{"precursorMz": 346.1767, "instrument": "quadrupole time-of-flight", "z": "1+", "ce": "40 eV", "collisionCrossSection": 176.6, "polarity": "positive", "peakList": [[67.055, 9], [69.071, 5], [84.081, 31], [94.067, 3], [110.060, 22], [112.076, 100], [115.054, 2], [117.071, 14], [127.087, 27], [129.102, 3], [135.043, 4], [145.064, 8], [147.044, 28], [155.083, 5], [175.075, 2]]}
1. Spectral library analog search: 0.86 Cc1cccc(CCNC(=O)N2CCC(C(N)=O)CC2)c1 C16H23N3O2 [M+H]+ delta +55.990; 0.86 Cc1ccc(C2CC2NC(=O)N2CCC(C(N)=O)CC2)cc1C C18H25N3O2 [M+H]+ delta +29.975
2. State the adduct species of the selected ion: [M+H]+
3. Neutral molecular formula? C18H23N3O4
4. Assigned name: N1-{[1-(1,3-dioxaindan-5-yl)cyclopropyl]methyl}piperidine-1,4-dicarboxamide
5. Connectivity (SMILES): NC(=O)C1CCN(C(=O)NCC2(c3ccc4c(c3)OCO4)CC2)CC1
